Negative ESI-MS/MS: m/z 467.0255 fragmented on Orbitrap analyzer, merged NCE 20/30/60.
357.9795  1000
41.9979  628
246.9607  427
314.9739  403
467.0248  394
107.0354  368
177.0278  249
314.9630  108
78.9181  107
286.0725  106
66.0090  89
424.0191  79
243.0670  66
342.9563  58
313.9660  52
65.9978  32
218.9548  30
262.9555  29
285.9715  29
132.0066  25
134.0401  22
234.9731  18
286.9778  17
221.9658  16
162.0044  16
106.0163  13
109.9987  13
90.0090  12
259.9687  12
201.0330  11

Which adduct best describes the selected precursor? [M-H]-. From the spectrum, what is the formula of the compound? C20H14BrFN6O2. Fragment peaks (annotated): 357.9795 C13H7BrN6O2-; 78.9181 Br-; 41.9979 CNO-. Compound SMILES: Cn1c(=O)[nH]c(=O)c2c1n1c(-c3ccc(Br)cc3)nnc1n2Cc1ccc(F)cc1.
